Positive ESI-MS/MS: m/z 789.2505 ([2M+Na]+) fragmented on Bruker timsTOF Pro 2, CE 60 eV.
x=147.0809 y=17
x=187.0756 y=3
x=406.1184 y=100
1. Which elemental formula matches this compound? C20H21N3O3S
2. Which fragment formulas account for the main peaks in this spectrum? 147.0809 C10H11O+
3. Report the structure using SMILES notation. O=S(=O)(CCc1ccc2c(c1)CCO2)NCc1ccccc1-n1cccn1
